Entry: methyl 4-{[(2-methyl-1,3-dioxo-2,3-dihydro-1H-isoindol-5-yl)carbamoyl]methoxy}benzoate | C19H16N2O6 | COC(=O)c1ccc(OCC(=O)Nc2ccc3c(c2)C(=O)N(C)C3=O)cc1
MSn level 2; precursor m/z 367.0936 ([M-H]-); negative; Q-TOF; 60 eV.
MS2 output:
[92.027,100],[136.017,31],[151.040,26],[161.012,3],[176.036,2],[249.067,7],[250.075,10]
